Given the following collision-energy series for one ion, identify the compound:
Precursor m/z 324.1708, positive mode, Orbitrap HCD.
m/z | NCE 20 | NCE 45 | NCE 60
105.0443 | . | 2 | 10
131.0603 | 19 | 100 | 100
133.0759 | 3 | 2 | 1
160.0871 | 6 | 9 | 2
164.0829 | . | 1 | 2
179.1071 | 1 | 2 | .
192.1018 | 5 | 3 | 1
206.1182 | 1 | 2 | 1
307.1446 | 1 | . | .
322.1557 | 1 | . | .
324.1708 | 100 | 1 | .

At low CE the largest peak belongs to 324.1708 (C19H22N3O2+); by high CE, 131.0603 (C8H7N2+) is largest.
Question: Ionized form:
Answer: [M+H]+
Question: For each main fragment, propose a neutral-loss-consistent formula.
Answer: 131.0603 C8H7N2+
Question: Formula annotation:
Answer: C19H21N3O2
Question: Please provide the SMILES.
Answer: COc1cc2c(cc1OC)CN(Cc1cn3ccccc3n1)CC2
